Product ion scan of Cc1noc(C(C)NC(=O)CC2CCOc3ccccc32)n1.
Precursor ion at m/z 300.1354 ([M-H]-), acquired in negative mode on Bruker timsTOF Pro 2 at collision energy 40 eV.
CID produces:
+ (up to 5%): 109.041 [C5H5N2O-], 117.034 [C8H5O-], 173.097 [C12H13O-]. ++ (5 to 30%): 85.041 [C3H5N2O-], 112.027, 132.058 [C7H6N3-], 145.066 [C10H9O-], 173.061 [C11H9O2-]. +++ (over 30%): 147.082 [C10H11O-].
Collision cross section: 176.5
